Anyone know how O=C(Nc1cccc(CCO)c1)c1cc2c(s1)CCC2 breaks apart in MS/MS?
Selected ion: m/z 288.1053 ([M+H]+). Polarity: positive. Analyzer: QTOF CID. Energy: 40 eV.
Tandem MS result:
79.056 3 C6H7+
123.027 6 C7H7S+
125.043 2 C7H9S+
128.051 6 C9H6N+
146.061 3 C9H8NO+
151.022 100 C8H7OS+
CCS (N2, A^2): 169.7
